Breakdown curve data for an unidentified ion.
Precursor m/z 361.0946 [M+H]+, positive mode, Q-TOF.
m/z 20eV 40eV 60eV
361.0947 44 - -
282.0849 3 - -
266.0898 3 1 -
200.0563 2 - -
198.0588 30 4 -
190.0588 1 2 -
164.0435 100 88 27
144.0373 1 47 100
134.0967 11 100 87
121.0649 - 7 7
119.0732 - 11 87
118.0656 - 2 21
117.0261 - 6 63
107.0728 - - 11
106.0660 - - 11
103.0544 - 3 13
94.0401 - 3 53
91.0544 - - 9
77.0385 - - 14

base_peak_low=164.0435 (C5H5F3N3+); base_peak_high=144.0373 (C5H4F2N3+)
FRAGMENTS: 198.0588 C9H12NO2S+, 164.0435 C5H5F3N3+, 144.0373 C5H4F2N3+, 118.0656 C8H8N+, 103.0544 C8H7+, 94.0401 C4H4N3+, 77.0385 C6H5+
FORMULA: C14H15F3N4O2S
SMILES: CNS(=O)(=O)c1ccc(C(C)Nc2nccc(C(F)(F)F)n2)cc1
